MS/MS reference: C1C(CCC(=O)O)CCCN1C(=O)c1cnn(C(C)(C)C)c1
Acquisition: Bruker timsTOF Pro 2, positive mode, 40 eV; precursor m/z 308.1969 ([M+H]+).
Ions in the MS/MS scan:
> (95.0243) 100
> (140.1076) 36
> (96.0811) 14
> (158.1181) 11
> (151.0868) 4
Collision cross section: 176.2
